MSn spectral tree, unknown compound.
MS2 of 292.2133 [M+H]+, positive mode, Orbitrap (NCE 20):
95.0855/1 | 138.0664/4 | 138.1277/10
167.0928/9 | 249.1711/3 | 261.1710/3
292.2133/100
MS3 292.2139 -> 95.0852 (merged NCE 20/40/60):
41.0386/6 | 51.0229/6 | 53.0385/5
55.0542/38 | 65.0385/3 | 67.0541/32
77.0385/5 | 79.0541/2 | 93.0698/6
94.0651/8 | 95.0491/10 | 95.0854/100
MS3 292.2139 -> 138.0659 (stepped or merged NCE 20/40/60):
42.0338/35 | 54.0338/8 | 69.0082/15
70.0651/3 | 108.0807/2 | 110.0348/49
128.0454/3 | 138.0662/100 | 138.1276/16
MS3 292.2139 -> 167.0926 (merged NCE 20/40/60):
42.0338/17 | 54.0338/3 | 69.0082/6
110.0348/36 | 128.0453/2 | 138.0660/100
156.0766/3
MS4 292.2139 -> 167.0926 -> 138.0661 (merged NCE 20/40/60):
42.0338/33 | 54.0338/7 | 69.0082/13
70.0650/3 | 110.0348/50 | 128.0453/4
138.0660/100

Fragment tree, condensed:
C15H26N5O+ -(C8H15N5O)-> C7H11+
C15H26N5O+ -(C9H18N2)-> C6H8N3O+
C15H26N5O+ -(C8H15N)-> C7H11N4O+ -(CH3N)-> C6H8N3O+
Question: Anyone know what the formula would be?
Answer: C15H25N5O
Question: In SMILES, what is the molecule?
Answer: CCn1nc(C)c(C(=O)N2CCC3(CCCN3C)CC2)n1
Question: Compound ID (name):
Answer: 8-(2-ethyl-5-methyl-2H-1,2,3-triazole-4-carbonyl)-1-methyl-1,8-diazaspiro[4.5]decane
